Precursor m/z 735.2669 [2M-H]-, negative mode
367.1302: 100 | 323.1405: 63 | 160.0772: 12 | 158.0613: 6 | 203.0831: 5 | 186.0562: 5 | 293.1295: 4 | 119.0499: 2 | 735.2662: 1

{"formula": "C20H20N2O5", "smiles": "COc1ccc(CNC(=O)C2CC(=O)N(C)c3ccccc32)cc1C(=O)O", "instrument": "Bruker timsTOF Pro 2", "collision_energy": "20/40/60 eV combined", "ccs": "258.7"}
